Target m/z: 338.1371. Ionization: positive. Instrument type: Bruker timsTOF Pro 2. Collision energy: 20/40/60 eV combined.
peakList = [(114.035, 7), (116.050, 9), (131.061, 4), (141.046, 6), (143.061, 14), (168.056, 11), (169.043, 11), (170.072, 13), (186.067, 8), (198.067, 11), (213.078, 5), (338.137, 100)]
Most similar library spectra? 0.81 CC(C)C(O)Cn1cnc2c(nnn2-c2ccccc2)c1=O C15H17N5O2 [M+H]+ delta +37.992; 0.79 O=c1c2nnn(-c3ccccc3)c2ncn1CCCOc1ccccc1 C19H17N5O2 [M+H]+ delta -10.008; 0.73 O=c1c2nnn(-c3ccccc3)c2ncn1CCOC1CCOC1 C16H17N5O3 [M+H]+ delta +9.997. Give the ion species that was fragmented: [M+H]+. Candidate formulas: C16H15N7O2 (+3.3 ppm), C10H22F3N3O4S (+4.5 ppm), C13H21F2N3O3S (+7.9 ppm); 59 CHNOPSFCl formulas within 10 ppm. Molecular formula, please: C16H15N7O2. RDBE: 13. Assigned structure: n1nc2c(=O)n(Cc3noc(C(C)C)n3)cnc2n1-c1ccccc1.
